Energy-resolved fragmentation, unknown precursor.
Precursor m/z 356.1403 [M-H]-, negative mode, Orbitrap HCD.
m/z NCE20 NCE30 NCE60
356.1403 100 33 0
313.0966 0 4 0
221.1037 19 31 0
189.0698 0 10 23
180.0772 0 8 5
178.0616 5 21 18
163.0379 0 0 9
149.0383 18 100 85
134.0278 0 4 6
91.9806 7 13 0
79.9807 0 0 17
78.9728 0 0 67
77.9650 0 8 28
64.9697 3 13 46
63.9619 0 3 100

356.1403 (C14H22N5O4S-) is most intense at low collision energy but is overtaken by 63.9619 (O2S-) at high collision energy.
Question: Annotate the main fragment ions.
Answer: 221.1037 C10H13N4O2-, 189.0698 C7H13N2O2S-, 178.0616 C8H8N3O2-, 149.0383 C4H9N2O2S-, 91.9806 CH2NO2S-, 79.9807 H2NO2S-, 78.9728 HNO2S-, 77.9650 NO2S-
Question: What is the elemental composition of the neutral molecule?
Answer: C14H23N5O4S
Question: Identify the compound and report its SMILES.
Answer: Cn1c(N2CCC(NS(=O)(=O)N3CCCC3)C2)cc(=O)n(C)c1=O
